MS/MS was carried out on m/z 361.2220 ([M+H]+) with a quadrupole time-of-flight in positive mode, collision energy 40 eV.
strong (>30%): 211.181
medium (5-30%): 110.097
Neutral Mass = 360.2137
Candidate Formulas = C17H27F3N4O (+2.9 ppm), C20H26F2N4 (+6.0 ppm), C14H31F3N4OS (-6.5 ppm), C16H31F3O5 (+6.6 ppm); 31 CHNOPSFCl formulas within 10 ppm
Formula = C17H27F3N4O
Fragments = 211.181 C12H23N2O+; 110.097 C7H12N+
Rdbe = 5
Smiles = CC(C)(C)C(=O)NCC1CCCN(Cc2nccn2CC(F)(F)F)C1
